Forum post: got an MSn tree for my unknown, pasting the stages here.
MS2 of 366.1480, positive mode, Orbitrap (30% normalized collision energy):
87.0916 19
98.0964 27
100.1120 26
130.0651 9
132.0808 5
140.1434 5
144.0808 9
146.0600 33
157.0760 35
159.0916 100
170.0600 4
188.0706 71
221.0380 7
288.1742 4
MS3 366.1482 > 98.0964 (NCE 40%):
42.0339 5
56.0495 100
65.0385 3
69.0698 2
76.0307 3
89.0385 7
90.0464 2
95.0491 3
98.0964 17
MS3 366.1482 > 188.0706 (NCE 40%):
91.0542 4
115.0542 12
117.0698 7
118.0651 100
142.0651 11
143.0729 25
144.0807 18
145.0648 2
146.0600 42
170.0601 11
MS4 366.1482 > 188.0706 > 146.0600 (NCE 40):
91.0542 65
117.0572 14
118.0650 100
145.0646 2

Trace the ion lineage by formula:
C17H24N3O4S+ -(C11H12N2O4S)-> C6H12N+
C17H24N3O4S+ -(C6H14N2O2S)-> C11H10NO2+ -(C2H2O)-> C9H8NO+
1. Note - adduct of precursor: [M+H]+
2. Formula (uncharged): C17H23N3O4S
3. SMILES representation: O=C(O)C(Cc1c[nH]c2ccccc12)NS(=O)(=O)N1CCC(C)CC1
4. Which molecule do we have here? (2R)-3-(1H-indol-3-yl)-2-{[(4-methylpiperidin-1-yl)sulfonyl]amino}propanoic acid
